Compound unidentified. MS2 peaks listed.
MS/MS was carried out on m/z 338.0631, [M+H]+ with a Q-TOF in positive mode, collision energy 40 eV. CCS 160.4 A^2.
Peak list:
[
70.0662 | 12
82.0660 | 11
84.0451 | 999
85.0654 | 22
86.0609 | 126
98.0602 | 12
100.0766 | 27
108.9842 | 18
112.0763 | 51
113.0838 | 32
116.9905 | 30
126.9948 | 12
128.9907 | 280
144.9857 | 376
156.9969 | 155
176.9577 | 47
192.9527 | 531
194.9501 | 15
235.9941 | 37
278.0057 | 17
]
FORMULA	C13H17ClFNO4S
NAME	4-(2-chloro-6-fluorobenzenesulfonyl)-3-(2-methoxyethyl)morpholine
SMILES	COCCC1COCCN1S(=O)(=O)c1c(F)cccc1Cl
